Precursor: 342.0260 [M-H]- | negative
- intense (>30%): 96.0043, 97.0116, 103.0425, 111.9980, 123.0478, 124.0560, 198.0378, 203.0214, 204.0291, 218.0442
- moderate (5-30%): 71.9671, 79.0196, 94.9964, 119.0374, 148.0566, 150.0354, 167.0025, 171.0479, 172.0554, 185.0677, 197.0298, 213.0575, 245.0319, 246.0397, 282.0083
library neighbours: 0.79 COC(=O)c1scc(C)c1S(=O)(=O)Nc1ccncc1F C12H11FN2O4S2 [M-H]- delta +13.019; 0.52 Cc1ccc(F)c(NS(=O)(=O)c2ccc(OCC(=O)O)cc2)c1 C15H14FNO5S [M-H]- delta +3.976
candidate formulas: C16H13Cl2F2NO (-2.8 ppm), C14H14FNO4S2 (-4.5 ppm), C7H14ClF3N3O5P (+6.1 ppm); 106 CHNOPSFCl formulas within 10 ppm
formula: C14H14FNO4S2
groups: ester, methoxy, aniline nitrogen, sulfonamide, benzene ring, thiophene, aryl fluoride
smiles: COC(=O)c1scc(C)c1S(=O)(=O)Nc1ccc(C)cc1F
instrument: Bruker timsTOF Pro 2
collision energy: 60 eV
ccs: 170.7
